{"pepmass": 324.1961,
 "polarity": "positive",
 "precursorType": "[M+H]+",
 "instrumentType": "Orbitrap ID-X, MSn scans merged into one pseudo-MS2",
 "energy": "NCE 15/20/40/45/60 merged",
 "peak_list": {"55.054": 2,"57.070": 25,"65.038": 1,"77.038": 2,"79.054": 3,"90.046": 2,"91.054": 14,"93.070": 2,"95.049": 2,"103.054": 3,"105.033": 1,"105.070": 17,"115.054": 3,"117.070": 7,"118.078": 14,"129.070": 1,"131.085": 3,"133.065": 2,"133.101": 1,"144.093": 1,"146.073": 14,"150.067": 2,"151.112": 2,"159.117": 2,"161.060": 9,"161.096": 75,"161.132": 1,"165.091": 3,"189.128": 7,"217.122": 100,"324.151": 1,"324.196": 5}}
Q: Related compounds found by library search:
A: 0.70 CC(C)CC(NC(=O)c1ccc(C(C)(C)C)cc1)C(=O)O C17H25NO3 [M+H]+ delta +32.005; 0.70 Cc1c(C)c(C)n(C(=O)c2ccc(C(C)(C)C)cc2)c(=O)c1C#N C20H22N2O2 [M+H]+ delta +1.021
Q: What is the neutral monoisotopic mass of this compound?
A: 323.1885
Q: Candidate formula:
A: C21H25NO2
Q: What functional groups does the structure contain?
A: amide; ketone; benzene ring
Q: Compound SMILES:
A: Cc1ccccc1NC(=O)CCC(=O)c1ccc(C(C)(C)C)cc1
Q: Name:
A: 4-(4-tert-butylphenyl)-N-(2-methylphenyl)-4-oxobutanamide
